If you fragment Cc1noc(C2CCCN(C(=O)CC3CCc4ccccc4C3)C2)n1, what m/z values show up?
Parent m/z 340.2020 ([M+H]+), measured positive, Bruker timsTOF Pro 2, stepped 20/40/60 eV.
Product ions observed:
(340.203,53) "C20H26N3O2+"|(168.114,93) "C8H14N3O+"|(139.087,27) "C7H11N2O+"|(129.071,100) "C10H9+"|(128.063,15) "C10H8+"
CCS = 179.1
